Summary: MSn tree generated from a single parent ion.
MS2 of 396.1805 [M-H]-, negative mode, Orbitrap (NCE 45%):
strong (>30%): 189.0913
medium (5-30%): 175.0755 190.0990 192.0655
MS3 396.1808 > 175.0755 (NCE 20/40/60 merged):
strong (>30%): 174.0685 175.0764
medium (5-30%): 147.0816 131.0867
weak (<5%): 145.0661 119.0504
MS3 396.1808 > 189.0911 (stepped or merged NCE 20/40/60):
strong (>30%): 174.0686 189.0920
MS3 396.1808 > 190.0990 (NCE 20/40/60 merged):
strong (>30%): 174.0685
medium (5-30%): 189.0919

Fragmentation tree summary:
C23H26NO5- -(C12H15NO3)-> C11H11O2-
C23H26NO5- -(C11H13NO3)-> C12H13O2-
C23H26NO5- -(C11H12NO3)-> C12H14O2-
FORMULA: C23H27NO5
SMILES: CCOC(=O)c1ccc(NC(=O)C2(c3ccc(OC)c(OC)c3)CCCC2)cc1
